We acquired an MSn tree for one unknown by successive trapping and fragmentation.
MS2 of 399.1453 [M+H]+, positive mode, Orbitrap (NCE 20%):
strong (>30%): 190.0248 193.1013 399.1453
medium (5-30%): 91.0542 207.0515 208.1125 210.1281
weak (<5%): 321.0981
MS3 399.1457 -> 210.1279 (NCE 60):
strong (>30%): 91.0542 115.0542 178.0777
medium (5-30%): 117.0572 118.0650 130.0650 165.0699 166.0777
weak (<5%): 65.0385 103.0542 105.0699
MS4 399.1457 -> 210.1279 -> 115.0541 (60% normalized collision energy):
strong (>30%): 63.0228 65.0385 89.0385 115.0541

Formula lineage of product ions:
C23H19N4O3+ -(C8H3N3O3)-> C15H16N+ -(C6H9N)-> C9H7+
1. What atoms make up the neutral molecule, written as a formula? C23H18N4O3
2. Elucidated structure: O=C(c1cnc2[nH]c(=O)[nH]c(=O)c2c1)N1Cc2ccccc2C(c2ccccc2)C1
